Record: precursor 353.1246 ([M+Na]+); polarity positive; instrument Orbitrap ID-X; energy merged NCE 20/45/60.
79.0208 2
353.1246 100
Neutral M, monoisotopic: 330.1362. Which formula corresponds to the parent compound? C13H22N4O4S. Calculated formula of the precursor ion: C13H22N4NaO4S+. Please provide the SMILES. CCOCC(=O)N1CCCN(S(=O)(=O)c2cnn(C)c2)CC1.
